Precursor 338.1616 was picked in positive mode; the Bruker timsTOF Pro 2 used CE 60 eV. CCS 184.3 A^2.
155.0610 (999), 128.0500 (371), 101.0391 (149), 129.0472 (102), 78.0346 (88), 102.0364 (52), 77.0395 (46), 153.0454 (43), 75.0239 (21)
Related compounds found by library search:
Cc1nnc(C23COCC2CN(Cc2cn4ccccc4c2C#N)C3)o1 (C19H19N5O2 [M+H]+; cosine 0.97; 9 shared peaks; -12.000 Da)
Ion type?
[M+H]+
Neutral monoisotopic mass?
337.1539
Anyone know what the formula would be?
C18H19N5O2
Assigned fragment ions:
155.0610 C10H7N2+; 153.0454 C10H5N2+; 128.0500 C9H6N+; 101.0391 C8H5+; 78.0346 C5H4N+
Enter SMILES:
c1ccn2cc(CN3CC(C)OC(c4nc(C)no4)C3)c(C#N)c2c1
